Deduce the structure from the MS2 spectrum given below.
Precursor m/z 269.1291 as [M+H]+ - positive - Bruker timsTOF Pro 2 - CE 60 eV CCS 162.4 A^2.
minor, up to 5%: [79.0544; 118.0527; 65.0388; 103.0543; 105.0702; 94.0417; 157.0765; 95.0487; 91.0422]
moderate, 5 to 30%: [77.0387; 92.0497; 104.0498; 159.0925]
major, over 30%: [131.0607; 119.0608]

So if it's [M+H]+, the molecule itself is 269.1291 - 1.0073 = 268.1218 Da.
Mass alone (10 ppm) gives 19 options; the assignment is C16H16N2O2, error +2.4 ppm, RDBE 10.
Assigned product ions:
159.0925 C10H11N2+, loss of C6H6O2
131.0607 C8H7N2+, loss of C8H10O2
119.0608 C7H7N2+, loss of C9H10O2
79.0544 C6H7+, loss of C10H10N2O2
77.0387 C6H5+, loss of C10H12N2O2; phenyl
Give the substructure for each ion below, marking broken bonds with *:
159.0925 *CC(*)Cn1cnc2ccccc21
131.0607 *Cn1cnc2ccccc21
119.0608 *n1cnc2ccccc21
79.0544 *c1ccccc1
The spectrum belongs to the C16H16N2O2 compound OC(COc1ccccc1)Cn1cnc2ccccc21.
